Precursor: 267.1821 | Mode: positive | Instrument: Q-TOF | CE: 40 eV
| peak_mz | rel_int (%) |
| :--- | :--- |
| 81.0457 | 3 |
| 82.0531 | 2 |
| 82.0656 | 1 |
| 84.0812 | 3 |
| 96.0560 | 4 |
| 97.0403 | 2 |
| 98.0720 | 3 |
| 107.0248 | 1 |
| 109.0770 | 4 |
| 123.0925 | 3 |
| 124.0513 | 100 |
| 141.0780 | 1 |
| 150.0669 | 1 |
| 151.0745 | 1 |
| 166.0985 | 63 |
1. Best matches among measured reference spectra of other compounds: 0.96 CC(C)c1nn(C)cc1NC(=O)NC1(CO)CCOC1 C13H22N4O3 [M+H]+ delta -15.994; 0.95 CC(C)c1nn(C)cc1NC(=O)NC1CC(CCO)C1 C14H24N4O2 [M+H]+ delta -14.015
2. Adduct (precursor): [M+H]+
3. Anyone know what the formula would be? C13H22N4O2
4. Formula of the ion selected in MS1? C13H23N4O2+
5. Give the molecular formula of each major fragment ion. 166.0985 C8H12N3O+; 124.0513 C5H6N3O+; 109.0770 C6H9N2+; 96.0560 C4H6N3+; 81.0457 C4H5N2+
6. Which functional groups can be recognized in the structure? alcohol; urea; pyrazole
7. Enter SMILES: CC(C)c1nn(C)cc1NC(=O)NC1(CO)CCC1
